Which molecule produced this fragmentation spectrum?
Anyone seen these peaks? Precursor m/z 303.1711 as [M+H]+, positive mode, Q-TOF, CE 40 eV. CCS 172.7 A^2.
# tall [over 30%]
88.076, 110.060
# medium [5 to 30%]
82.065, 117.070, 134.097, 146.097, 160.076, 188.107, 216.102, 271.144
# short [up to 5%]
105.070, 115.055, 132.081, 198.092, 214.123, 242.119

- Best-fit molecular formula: C17H22N2O3
- SMILES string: C1C(C(=O)N2CCc3ccccc3C2)CC(=O)N1CCOC
- Putative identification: 1-(2-methoxyethyl)-4-(1,2,3,4-tetrahydroisoquinoline-2-carbonyl)pyrrolidin-2-one
